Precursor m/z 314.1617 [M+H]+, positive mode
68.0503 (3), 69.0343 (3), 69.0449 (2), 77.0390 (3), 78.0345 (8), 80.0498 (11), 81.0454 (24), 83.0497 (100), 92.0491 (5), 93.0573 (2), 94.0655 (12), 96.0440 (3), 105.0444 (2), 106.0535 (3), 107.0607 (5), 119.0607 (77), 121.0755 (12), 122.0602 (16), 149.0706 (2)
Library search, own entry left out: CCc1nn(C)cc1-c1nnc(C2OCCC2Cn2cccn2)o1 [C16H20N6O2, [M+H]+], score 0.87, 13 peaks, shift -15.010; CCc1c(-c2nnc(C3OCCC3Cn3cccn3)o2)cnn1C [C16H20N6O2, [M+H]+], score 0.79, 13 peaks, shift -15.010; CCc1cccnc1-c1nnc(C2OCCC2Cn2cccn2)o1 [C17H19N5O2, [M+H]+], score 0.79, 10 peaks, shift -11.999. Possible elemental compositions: C11H22F3N5S (-1.2 ppm), C16H19N5O2 (+1.8 ppm), C12H24FNO7 (+2.4 ppm), C15H23NO6 (+6.0 ppm), C14H29Cl2NO2 (-9.9 ppm); 28 CHNOPSFCl formulas within 10 ppm. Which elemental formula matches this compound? C16H19N5O2. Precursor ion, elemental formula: C16H20N5O2+. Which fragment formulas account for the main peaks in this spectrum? 122.0602 C7H8NO+; 121.0755 C7H9N2+; 119.0607 C7H7N2+; 83.0497 C5H7O+; 81.0454 C4H5N2+. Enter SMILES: Cc1ccn(C)c1-c1nnc(C2OCCC2Cn2cccn2)o1. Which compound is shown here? 2-(1,3-dimethyl-1H-pyrrol-2-yl)-5-[(2S,3S)-3-[(1H-pyrazol-1-yl)methyl]oxolan-2-yl]-1,3,4-oxadiazole. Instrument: Bruker timsTOF Pro 2. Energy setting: 60 eV. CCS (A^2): 174.4.
